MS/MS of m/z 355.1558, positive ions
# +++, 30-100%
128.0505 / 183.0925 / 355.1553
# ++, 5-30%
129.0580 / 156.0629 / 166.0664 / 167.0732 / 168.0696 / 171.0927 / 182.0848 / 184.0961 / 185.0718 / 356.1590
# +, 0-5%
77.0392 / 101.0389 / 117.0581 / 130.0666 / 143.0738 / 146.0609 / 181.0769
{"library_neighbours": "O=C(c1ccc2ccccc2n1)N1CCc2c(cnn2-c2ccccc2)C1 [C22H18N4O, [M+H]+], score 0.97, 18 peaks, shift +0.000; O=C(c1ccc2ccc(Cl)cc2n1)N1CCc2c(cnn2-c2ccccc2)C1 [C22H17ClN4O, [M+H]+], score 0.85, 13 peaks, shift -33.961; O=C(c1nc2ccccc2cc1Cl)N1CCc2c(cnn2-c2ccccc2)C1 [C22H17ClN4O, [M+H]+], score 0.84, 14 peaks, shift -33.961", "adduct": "[M+H]+", "formula": "C22H18N4O", "fragments": "185.0718 C11H9N2O+, 183.0925 C12H11N2+, 182.0848 C12H10N2+, 171.0927 C11H11N2+, 168.0696 C11H8N2+, 166.0664 C12H8N+, 129.0580 C9H7N+, 128.0505 C9H6N+", "groups": "amide; benzene ring; pyridine; pyrazole", "smiles": "O=C(c1nccc2ccccc12)N1CCc2c(cnn2-c2ccccc2)C1", "name": "1-{1-phenyl-1H,4H,5H,6H,7H-pyrazolo[4,3-c]pyridine-5-carbonyl}isoquinoline", "instrument": "Bruker timsTOF Pro 2", "collision_energy": "stepped 20/40/60 eV", "ccs": "188.4"}
